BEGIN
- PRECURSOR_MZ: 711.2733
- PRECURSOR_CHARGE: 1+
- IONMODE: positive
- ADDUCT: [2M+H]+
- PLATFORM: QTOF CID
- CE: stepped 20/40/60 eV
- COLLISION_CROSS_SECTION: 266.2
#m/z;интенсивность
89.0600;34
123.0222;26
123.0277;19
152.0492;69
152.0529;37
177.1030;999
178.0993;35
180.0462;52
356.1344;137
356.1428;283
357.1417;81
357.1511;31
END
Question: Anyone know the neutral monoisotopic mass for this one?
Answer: 355.1332
Question: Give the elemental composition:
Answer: C19H18FN3O3
Question: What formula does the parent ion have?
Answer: C38H37F2N6O6+
Question: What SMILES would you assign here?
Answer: O=C(CNC(=O)c1cccc(F)c1)Nc1ccc(N2CCCC2=O)cc1
